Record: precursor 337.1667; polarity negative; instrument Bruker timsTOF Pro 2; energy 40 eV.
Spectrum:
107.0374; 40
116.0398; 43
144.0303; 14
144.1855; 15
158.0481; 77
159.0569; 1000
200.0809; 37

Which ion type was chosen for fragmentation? [M-H]-
Which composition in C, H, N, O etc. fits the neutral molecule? C19H22N4O2
Label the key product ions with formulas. 159.0569 C9H7N2O-, 158.0481 C9H6N2O-, 116.0398 C7H4N2-
Predicted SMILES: O=c1[nH]c(CN(Cc2cccnc2OC)C(C)C)nc2ccccc12
